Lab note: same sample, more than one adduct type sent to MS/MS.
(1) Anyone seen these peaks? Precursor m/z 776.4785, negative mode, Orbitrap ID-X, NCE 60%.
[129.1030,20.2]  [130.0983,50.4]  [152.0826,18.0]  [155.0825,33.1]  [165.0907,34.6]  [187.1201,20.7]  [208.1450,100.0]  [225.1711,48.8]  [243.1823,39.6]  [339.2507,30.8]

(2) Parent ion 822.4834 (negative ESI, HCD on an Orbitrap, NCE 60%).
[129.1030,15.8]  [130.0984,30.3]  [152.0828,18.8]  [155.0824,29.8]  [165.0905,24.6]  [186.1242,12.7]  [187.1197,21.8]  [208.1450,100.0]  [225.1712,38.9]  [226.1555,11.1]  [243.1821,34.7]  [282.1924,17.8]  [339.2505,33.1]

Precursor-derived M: 777.4858 from 776.4785 as [M-H]-, 777.4852 from 822.4834 as [M+HCOO]-.
Q: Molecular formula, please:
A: C36H63N11O8
Q: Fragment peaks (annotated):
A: from the [M-H]- precursor, 243.1823 C11H23N4O2-, 225.1711 C11H21N4O-, 208.1450 C11H18N3O-, 165.0907 C8H11N3O-, 130.0983 C5H12N3O-
Q: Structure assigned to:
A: 2-furoyl-LIGRLO-amide
Q: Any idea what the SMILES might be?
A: N(C(=O)CNC(=O)C(NC(=O)C(CC(C)C)NC(=O)c1ccco1)C(C)CC)C(CCCN=C(N)N)C(=O)NC(CC(C)C)C(=O)NC(CCCN)C(N)=O
